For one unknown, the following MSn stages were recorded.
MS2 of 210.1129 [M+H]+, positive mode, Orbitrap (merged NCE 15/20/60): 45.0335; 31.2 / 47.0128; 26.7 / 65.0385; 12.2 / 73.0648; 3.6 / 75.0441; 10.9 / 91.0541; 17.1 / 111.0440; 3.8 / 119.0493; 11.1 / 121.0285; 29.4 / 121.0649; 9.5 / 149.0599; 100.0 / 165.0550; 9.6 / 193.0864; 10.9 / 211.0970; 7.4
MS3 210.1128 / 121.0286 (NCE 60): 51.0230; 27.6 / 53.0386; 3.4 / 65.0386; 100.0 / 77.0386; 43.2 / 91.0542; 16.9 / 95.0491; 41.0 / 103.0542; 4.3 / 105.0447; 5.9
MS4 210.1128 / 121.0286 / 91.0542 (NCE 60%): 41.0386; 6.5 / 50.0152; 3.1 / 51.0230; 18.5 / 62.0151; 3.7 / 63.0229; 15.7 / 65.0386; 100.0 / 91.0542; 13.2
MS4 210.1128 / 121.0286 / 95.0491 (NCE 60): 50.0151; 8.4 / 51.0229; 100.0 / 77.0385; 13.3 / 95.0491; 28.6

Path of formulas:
C11H16NO3+, minus C4H11NO gives C7H5O2+
1. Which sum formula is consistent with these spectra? C11H15NO3
2. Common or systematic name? Etosalamide
3. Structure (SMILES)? CCOCCOc1ccccc1C(N)=O
